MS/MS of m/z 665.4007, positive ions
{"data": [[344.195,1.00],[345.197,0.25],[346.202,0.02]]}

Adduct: [2M+Na]+
Formula: C17H27N3O3
Fragments: 344.195 C17H27N3NaO3+
Instrument: Bruker timsTOF Pro 2
Collision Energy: 60 eV
Ccs: 252.4
